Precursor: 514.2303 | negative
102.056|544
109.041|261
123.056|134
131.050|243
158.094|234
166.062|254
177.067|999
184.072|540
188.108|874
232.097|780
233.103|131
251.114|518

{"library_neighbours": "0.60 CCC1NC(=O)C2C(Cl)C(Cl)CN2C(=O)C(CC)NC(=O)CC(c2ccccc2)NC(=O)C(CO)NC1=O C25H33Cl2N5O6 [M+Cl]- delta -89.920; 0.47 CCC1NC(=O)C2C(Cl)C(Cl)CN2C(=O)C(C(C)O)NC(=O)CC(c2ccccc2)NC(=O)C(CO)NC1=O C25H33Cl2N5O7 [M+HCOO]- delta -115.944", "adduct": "[M-H]-", "neutral_mass": "515.2380", "candidate_formulas": "C21H37F3N3O6P (+0.7 ppm), C25H33N5O7 (-0.8 ppm), C19H37ClF2N7O3P (+4.6 ppm); 121 CHNOPSFCl formulas within 5 ppm", "formula": "C25H33N5O7", "fragments": "232.097 C13H14NO3-; 188.108 C12H14NO-; 184.072 C7H10N3O3-; 177.067 C9H9N2O2-; 102.056 C4H8NO2-", "class": "Organic acids and derivatives > Peptidomimetics > Hybrid peptides", "name": "Asterinin D", "smiles": "CCC(NC(=O)CC(NC(=O)C(CO)NC(=O)C(CC)NC(=O)c1ccc[nH]1)c1ccccc1)C(=O)O", "instrument": "Orbitrap ID-X", "collision_energy": "NCE 45%"}
